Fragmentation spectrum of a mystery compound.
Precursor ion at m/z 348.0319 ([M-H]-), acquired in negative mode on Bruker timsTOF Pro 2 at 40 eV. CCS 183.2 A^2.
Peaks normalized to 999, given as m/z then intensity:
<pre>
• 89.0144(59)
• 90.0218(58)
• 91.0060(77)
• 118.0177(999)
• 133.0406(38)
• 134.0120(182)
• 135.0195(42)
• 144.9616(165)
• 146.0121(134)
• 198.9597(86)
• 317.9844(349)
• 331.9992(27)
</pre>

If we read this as [M-H]-, the neutral should be 348.0319 + 1.0073 = 349.0392 Da.
There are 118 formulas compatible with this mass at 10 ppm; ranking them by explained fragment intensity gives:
C11H10ClF2N5O4 +0.7 ppm, 100%
C10H10F2N5O5P +1.2 ppm, 100%
C16H13Cl2N3O2 +2.0 ppm, 97%
Candidate C16H13Cl2N3O2 preferred (+2.0 ppm, RDBE 11); candidates such as C11H10ClF2N5O4 achieve the same coverage only with more heteroatom kinds.
What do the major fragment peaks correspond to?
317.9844 C14H6Cl2N3O2-, loss of C2H6
198.9597 C8H3Cl2NO-, loss of C8H9N2O
144.9616 C6H3Cl2-, loss of C10H9N3O2
90.0218 C5H2N2-, loss of C11H10Cl2NO2
89.0144 C5HN2-, loss of C11H11Cl2NO2
Give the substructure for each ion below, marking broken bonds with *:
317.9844 *c1noc2ncc(C(=O)NC(*)c3ccc(Cl)c(Cl)c3)cc12
198.9597 *C(=O)NC(*)c1ccc(Cl)c(Cl)c1
144.9616 *c1ccc(Cl)c(Cl)c1
So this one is N-[1-(3,4-dichlorophenyl)ethyl]-3-methyl-[1,2]oxazolo[5,4-b]pyridine-5-carboxamide, C16H13Cl2N3O2, with SMILES Cc1noc2ncc(C(=O)NC(C)c3ccc(Cl)c(Cl)c3)cc12.
